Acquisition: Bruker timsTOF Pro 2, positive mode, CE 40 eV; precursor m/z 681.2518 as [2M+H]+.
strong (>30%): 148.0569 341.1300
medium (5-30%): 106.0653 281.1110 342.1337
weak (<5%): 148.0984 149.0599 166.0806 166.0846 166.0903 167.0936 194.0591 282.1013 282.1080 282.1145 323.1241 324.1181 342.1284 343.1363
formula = C19H17FN2O3
precursor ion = C38H35F2N4O6+
fragments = 341.1300 C19H18FN2O3+, 166.0846 C9H12NO2+, 106.0653 C7H8N+
smiles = O=C(O)CCc1ccc(NC(=O)Cc2c[nH]c3ccc(F)cc23)cc1
